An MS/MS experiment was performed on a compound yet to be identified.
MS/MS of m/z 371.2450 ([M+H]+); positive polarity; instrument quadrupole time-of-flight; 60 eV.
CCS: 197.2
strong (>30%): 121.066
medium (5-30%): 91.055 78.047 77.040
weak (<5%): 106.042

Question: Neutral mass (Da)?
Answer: 370.2369
Question: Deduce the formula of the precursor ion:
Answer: C21H31N4O2+
Question: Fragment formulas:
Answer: 121.066 C8H9O+; 91.055 C7H7+; 77.040 C6H5+
Question: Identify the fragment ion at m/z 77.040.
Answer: C6H5+
Question: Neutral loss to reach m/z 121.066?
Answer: C13H22N4O
Question: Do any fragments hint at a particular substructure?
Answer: 121.066 = methoxybenzyl; 91.055 = benzyl/tropylium; 77.040 = phenyl
Question: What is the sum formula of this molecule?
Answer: C21H30N4O2
Question: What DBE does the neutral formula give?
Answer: 9
Question: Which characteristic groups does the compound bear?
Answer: amide, methoxy, tertiary amine, benzene ring, piperidine, pyrazole
Question: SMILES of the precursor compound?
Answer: CCCn1cc(C(=O)NCC2CCN(Cc3ccc(OC)cc3)CC2)cn1
